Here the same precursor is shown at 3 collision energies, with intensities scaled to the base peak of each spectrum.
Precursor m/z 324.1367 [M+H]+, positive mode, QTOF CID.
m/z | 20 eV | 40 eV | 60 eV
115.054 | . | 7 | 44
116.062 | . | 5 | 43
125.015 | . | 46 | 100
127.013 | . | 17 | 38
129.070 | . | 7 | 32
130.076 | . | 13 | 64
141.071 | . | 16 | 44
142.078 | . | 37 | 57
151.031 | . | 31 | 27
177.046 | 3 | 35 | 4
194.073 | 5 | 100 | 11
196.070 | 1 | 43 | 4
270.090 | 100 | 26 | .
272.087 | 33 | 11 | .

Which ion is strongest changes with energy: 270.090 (C13H17ClNO3+) at the low end, 125.015 (C7H6Cl+) at the high end.
FORMULA: C17H22ClNO3
SMILES: O=C(COCC1CC1)N1CC(CO)C(c2ccc(Cl)cc2)C1
NAME: 1-[(3R,4S)-3-(4-chlorophenyl)-4-(hydroxymethyl)pyrrolidin-1-yl]-2-(cyclopropylmethoxy)ethan-1-one
